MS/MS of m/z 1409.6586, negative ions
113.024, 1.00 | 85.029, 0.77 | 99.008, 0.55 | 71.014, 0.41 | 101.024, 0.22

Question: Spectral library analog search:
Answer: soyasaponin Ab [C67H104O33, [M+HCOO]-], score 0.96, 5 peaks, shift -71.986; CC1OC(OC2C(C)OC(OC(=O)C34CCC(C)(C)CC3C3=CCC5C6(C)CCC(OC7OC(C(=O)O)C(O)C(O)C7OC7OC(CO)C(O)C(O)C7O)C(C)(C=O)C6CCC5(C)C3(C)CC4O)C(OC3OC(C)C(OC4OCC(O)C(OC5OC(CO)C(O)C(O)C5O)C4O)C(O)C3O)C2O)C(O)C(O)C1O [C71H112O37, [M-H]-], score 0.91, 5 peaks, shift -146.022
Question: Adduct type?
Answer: [M-H]-
Question: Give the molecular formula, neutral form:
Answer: C66H106O32
Question: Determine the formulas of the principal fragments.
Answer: 113.024 C5H5O3-; 101.024 C4H5O3-; 99.008 C4H3O3-; 85.029 C4H5O2-; 71.014 C3H3O2-
Question: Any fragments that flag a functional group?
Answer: 113.024 = hexuronic-acid or hexose ring fragment
Question: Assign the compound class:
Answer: Terpene glycosides
Question: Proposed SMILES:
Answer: CC1OC(OC2C(C)OC(OC3C(OC(=O)C45CCC(C)(C)CC4C4=CCC6C7(C)CCC(OC8OC(C(=O)O)C(O)C(O)C8OC8OC(CO)C(O)C(OC9OC(C)C(O)C(O)C9O)C8O)C(C)(CO)C7CCC6(C)C4(C)CC5)OC(CO)C(O)C3O)C(O)C2O)C(O)C(O)C1O
Question: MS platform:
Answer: Orbitrap ID-X
Question: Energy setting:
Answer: 45% (normalized)
